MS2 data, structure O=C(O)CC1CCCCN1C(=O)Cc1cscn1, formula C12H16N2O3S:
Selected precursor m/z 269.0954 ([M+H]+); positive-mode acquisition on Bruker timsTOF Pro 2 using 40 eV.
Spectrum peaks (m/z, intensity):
**Major, > 30 %** 98.0062, 84.0812
**Moderate, 5–30 %** 144.1023, 70.9955
**Minor, ≤ 5 %** 209.0746, 126.0920, 126.0011, 81.0706
Collision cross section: 157.5
